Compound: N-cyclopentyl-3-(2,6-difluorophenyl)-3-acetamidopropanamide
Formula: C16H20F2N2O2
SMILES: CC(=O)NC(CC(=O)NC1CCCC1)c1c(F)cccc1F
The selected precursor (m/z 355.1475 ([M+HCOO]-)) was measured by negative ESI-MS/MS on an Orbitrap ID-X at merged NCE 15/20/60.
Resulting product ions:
- Strong, >30%: 44.998
- Medium, 5-30%: 309.142 [C16H19F2N2O2-] 289.135 [C16H18FN2O2-] 125.108 [C7H13N2-]
- Weak, <5%: 271.125 [C16H16FN2O-] 228.102 227.119 [C14H15N2O-] 137.040 58.029 [C2H4NO-]
